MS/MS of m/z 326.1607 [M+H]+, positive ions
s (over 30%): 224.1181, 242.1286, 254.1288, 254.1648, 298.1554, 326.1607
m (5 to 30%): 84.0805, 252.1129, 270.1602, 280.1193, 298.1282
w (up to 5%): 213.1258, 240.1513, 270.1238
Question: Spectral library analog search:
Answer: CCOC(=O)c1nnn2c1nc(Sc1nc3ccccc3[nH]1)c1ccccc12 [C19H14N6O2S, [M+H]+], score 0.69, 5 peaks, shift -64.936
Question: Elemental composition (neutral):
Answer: C17H19N5O2
Question: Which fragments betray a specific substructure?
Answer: 84.0805 = tetrahydropyridinium (piperidine type)
Question: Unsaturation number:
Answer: 11
Question: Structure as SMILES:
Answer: CCOC(=O)c1nnn2c1nc(N1CCCCC1)c1ccccc12
Question: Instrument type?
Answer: Orbitrap ID-X
Question: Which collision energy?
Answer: NCE 15%
